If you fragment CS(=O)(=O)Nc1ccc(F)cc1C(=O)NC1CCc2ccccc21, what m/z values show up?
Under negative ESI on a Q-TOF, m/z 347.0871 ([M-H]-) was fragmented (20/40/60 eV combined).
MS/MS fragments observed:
347.087 / 999 = C17H16FN2O3S-
269.110 / 446 = C16H14FN2O-
110.042 / 385 = C6H5FN-
135.037 / 122 = C7H4FN2-
153.047 / 98 = C7H6FN2O-
130.066 / 65 = C9H8N-
109.034 / 37
90.036 / 32
115.055 / 26 = C9H7-
172.995 / 22 = C6H4FNO2S-
CCS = 178.0
